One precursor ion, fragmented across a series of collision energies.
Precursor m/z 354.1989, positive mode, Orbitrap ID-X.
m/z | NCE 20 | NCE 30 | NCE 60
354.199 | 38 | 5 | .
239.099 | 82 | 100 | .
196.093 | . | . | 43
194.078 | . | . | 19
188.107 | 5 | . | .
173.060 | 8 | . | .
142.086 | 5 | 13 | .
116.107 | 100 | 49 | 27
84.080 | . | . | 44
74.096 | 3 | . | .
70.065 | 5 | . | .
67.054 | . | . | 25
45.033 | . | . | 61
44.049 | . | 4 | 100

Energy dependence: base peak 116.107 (C6H14NO+) at low CE -> 44.049 (C2H6N+) at high CE.
Adduct: [M+H]+
Fragments: 239.099 C12H13F2N2O+; 196.093 C11H12F2N+; 142.086 C7H12NO2+; 116.107 C6H14NO+; 84.080 C5H10N+; 67.054 C5H7+; 45.033 C2H5O+; 44.049 C2H6N+
Formula: C18H25F2N3O2
Smiles: COCC1CCN(C(=O)NC2CCN(C)C2c2ccc(F)c(F)c2)C1
